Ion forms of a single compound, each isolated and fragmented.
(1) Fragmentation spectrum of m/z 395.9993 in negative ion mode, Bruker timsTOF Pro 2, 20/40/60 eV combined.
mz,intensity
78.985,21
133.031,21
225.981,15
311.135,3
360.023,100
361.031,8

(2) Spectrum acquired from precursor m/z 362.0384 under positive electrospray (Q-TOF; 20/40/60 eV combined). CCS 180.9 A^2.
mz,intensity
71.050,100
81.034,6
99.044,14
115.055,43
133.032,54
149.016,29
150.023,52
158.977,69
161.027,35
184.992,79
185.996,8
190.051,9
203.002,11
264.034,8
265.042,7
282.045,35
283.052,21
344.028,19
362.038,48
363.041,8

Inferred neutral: 361.0299 from 395.9993 as [M+Cl]-; 361.0311 from 362.0384 as [M+H]+
1. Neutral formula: C15H17Cl2NO3S
2. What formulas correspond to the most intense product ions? from the [M+Cl]- precursor, 361.031 C15H17Cl2NO3S-, 360.023 C15H16Cl2NO3S-, 225.981 C10H6Cl2NO-, 133.031 C5H9O2S-, 78.985 CH3O2S-
3. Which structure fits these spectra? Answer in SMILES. CS(=O)(=O)C1(C(=O)NC2CC2c2ccc(Cl)cc2Cl)CCC1
4. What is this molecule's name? N-[(1R,2S)-2-(2,4-dichlorophenyl)cyclopropyl]-1-methanesulfonylcyclobutane-1-carboxamide
